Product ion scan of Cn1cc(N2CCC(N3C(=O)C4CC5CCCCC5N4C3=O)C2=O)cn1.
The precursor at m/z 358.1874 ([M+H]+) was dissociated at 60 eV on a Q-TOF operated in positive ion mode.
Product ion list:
{110.071, 100}|{164.082, 47}|{79.054, 33}|{81.070, 30}|{124.112, 24}|{108.056, 15}|{95.061, 15}|{136.087, 13}|{82.029, 12}|{136.051, 12}|{122.072, 11}|{107.086, 11}|{91.054, 10}|{77.039, 9}|{96.045, 7}|{207.088, 7}
Collision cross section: 185.8
